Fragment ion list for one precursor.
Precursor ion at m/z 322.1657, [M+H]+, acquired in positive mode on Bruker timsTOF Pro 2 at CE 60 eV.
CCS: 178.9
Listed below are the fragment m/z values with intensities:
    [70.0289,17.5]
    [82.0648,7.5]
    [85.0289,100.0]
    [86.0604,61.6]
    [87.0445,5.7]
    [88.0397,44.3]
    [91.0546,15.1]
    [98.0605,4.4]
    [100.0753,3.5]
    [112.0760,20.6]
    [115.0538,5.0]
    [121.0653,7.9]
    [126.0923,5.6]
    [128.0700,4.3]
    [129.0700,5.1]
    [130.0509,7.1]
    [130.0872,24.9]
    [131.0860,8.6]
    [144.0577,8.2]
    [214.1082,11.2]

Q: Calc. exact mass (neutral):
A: 321.1576
Q: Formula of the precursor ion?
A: C17H24NO5+
Q: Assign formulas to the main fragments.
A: 130.0872 C6H12NO2+; 112.0760 C6H10NO+; 88.0397 C3H6NO2+; 86.0604 C4H8NO+; 85.0289 C4H5O2+
Q: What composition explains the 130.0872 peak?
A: C6H12NO2+
Q: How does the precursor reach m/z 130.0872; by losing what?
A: C11H12O3
Q: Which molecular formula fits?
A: C17H23NO5
Q: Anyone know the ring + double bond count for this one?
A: 7
Q: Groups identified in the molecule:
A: carboxylic acid; amide; benzene ring; morpholine
Q: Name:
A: 2-{4-[4-(2-methylphenoxy)butanoyl]morpholin-2-yl}acetic acid
Q: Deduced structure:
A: Cc1ccccc1OCCCC(=O)N1CCOC(CC(=O)O)C1
